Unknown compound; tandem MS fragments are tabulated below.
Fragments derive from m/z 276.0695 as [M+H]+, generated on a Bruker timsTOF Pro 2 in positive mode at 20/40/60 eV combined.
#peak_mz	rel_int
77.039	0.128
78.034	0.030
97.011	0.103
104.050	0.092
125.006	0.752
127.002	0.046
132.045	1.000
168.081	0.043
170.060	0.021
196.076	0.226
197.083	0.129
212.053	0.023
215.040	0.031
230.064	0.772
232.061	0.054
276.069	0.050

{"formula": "C14H13NO3S", "smiles": "Cc1ccc(C(=O)Nc2cccc(CC(=O)O)c2)s1"}
